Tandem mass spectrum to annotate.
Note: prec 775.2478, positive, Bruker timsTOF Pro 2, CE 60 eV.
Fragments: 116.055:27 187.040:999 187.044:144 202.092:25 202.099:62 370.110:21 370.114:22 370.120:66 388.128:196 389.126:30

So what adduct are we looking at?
[2M+H]+
Can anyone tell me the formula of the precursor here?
C44H35N6O8+
Empirical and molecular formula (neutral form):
C22H17N3O4
RDBE:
16
functional_groups:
amide; benzene ring; pyrimidine
Give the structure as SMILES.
Cc1cc(=O)[nH]c(-c2cccc(NC(=O)c3c(C)c4ccccc4oc3=O)c2)n1
